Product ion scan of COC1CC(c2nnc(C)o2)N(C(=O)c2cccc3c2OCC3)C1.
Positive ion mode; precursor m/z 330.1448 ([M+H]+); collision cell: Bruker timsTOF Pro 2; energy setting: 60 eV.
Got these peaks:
+++ 30-100%:
91.0547 [C7H7+] 147.0443 [C9H7O2+]
++ 5-30%:
119.0497 [C8H7O+]
+ 0-5%:
65.0391 [C5H5+]
